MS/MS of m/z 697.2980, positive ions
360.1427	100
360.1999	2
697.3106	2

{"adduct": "[2M+Na]+", "formula": "C18H19N5O2", "fragments": "360.1427 C18H19N5NaO2+", "instrument": "Bruker timsTOF Pro 2", "collision_energy": "20 eV", "ccs": "265.4"}
